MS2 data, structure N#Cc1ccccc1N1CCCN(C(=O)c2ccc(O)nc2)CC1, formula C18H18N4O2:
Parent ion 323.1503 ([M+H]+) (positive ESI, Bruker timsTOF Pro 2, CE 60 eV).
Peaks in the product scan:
Abundant:
94.0289 [C5H4NO+],122.0240 [C6H4NO2+],145.0766 [C9H9N2+]
Less abundant:
66.0340 [C4H4N+],131.0608 [C8H7N2+]
Low abundance:
79.0181 [C5H3O+],95.0132,104.0492 [C7H6N+],118.0644 [C8H8N+],128.0491 [C9H6N+],130.0658 [C9H8N+],133.0757 [C8H9N2+],159.0923 [C10H11N2+]
CCS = 174.6
